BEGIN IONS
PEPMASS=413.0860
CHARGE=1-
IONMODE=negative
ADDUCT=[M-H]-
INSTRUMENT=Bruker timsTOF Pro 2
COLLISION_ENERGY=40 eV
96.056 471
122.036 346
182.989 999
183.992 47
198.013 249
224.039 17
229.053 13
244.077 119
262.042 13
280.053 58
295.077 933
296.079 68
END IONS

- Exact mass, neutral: 414.0929
- Precursor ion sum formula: C17H19ClFN4O3S-
- Annotated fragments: 295.077 C13H13ClFN4O-; 198.013 C9H6ClFNO-; 122.036 C5H4N3O-; 96.056 C4H6N3-
- Ion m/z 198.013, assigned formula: C9H6ClFNO-
- Going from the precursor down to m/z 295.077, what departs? C4H6O2S
- Neutral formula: C17H20ClFN4O3S
- Rings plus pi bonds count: 9
- Functional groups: amide; sulfone; aniline nitrogen; benzene ring; pyrazole; aryl fluoride; aryl chloride
- Structure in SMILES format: Cc1cc(NC(=O)CN(C)c2ccc(F)c(Cl)c2)n(C2CCS(=O)(=O)C2)n1
